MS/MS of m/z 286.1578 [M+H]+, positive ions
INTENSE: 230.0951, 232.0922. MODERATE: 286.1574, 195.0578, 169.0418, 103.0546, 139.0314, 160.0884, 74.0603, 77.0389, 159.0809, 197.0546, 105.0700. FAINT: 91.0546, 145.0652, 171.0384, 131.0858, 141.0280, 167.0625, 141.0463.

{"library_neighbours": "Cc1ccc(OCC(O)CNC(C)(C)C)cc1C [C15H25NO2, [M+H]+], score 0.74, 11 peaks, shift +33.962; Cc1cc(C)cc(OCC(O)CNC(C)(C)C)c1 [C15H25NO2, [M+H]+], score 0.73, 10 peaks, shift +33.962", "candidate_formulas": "C11H25FNO4P (0.0 ppm), C15H24ClNO2 (+3.4 ppm), C14H24NO3P (+4.0 ppm), C13H20FN3O3 (+5.8 ppm), C10H25Cl2N5 (+6.4 ppm); 21 CHNOPSFCl formulas within 10 ppm", "formula": "C15H24ClNO2", "fragments": "230.0951 C11H17ClNO2+, 195.0578 C11H12ClO+, 169.0418 C9H10ClO+", "neutral_losses": "C4H8 (butene) to 230.0951", "rdbe": "4", "name": "1-(tert-butylamino)-3-(4-chloro-3,5-dimethylphenoxy)propan-2-ol", "smiles": "Cc1cc(OCC(O)CNC(C)(C)C)cc(C)c1Cl", "instrument": "Bruker timsTOF Pro 2", "collision_energy": "stepped 20/40/60 eV", "ccs": "173.3"}
